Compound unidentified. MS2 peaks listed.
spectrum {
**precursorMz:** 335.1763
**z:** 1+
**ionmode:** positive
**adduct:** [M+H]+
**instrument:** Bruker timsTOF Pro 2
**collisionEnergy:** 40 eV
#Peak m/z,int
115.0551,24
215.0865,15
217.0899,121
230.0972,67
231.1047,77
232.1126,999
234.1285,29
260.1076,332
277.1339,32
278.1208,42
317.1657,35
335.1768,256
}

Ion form [M+H]+; neutral M computed as 335.1763 - 1.0073 = 334.1690.
40 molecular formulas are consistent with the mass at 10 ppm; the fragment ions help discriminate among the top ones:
C21H22N2O2 +2.7 ppm, 98%
C11H20F2N8O2 +3.9 ppm, 96%
C14H19FN8O +7.3 ppm, 98%
Result: C21H22N2O2 (+2.7 ppm, RDBE 12). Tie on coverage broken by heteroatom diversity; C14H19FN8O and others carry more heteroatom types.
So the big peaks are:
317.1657 C21H21N2O+, loss of water (H2O)
277.1339 C18H17N2O+, loss of C3H6O
260.1076 C18H14NO+, loss of C3H9NO
232.1126 C17H14N+, loss of C4H9NO2
231.1047 C17H13N+, loss of C4H10NO2
230.0972 C17H12N+, loss of C4H11NO2
217.0899 C16H11N+, loss of C5H12NO2
Each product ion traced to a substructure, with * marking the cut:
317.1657 *CC(C)NC(=O)Cc1c(C)nc2ccccc2c1-c1ccccc1
277.1339 *NC(=O)Cc1c(C)nc2ccccc2c1-c1ccccc1
260.1076 *C(=O)Cc1c(C)nc2ccccc2c1-c1ccccc1
232.1126 *Cc1c(C)nc2ccccc2c1-c1ccccc1
The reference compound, Cc1nc2ccccc2c(-c2ccccc2)c1CC(=O)NC(C)CO, has the formula C21H22N2O2.
